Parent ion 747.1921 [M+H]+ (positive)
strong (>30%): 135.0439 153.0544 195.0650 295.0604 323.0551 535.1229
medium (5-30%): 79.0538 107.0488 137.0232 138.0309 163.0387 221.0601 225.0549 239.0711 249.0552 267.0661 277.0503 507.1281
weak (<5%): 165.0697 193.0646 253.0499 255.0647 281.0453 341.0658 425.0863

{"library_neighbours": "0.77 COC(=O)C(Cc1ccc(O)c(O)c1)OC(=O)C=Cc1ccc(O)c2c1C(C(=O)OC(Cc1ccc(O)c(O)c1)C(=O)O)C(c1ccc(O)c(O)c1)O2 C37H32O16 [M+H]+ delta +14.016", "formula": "C38H34O16", "fragments": "535.1229 C28H23O11+, 323.0551 C18H11O6+, 295.0604 C17H11O5+, 195.0650 C10H11O4+, 153.0544 C8H9O3+", "np_class": "Shikimates and Phenylpropanoids; Lignans", "groups": "ester; phenol; methoxy; benzene ring", "smiles": "COC(=O)C(Cc1ccc(O)c(O)c1)OC(=O)C=Cc1ccc(O)c2c1C(C(=O)OC(Cc1ccc(O)c(O)c1)C(=O)OC)C(c1ccc(O)c(O)c1)O2", "name": "Dimethyl lithospermate B", "reported_from": "Salvia przewalskii, Cynoglossum stylosum", "instrument": "Orbitrap ID-X", "collision_energy": "stepped or merged NCE 15/20/60"}
